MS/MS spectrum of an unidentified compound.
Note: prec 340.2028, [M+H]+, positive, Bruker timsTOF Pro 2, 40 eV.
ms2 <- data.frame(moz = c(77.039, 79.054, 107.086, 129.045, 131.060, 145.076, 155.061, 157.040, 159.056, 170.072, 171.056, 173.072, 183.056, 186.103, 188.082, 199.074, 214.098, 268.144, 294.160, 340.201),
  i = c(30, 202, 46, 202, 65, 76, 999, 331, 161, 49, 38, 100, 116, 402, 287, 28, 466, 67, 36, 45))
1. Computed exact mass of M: 339.1947
2. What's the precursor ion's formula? C20H26N3O2+
3. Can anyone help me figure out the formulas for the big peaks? 214.098 C12H12N3O+, 188.082 C10H10N3O+, 186.103 C11H12N3+, 183.056 C11H7N2O+, 159.056 C9H7N2O+, 157.040 C9H5N2O+, 129.045 C8H5N2+, 79.054 C6H7+
4. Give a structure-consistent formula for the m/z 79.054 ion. C6H7+
5. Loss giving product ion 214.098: C8H14O
6. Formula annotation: C20H25N3O2
7. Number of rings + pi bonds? 10
8. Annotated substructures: amide, pyridine
9. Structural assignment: CCOC1CC(N(C)C(=O)c2ccnc3ccncc23)C12CCCC2
10. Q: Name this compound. N-{3-ethoxyspiro[3.4]octan-1-yl}-N-methyl-1,6-naphthyridine-4-carboxamide
